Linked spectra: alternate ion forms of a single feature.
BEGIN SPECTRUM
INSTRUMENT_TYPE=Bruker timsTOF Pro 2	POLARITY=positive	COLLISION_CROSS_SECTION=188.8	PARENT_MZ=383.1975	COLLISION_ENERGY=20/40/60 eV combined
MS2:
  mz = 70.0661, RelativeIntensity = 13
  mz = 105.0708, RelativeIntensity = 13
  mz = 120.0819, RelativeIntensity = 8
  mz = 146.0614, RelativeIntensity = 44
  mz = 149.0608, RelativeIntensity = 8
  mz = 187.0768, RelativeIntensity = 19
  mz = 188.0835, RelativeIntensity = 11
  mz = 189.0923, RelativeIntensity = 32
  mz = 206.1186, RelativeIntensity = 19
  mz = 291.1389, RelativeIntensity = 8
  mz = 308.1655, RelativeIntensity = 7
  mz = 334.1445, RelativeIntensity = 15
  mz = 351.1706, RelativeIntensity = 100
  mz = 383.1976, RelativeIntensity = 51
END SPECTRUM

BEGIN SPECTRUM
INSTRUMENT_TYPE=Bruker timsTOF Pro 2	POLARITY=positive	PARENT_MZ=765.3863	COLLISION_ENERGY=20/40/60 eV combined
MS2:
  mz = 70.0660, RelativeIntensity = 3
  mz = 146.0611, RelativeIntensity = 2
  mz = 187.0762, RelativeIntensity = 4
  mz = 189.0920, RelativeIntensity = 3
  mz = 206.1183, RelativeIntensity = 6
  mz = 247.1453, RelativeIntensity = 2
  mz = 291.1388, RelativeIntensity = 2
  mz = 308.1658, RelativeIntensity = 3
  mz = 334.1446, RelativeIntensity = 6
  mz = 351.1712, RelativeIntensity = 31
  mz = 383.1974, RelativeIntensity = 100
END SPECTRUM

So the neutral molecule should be 382.1902 from 383.1975 as [M+H]+, 382.1895 from 765.3863 as [2M+H]+.
- Assigned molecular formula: C22H26N2O4
- Label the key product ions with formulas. from the [M+H]+ precursor, 351.1706 C21H23N2O3+; 206.1186 C12H16NO2+; 189.0923 C12H13O2+; 187.0768 C12H11O2+; 146.0614 C9H8NO+
- Structure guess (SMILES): COCc1cccc(CNC(=O)N2CCCC2c2cccc3c2OCCO3)c1
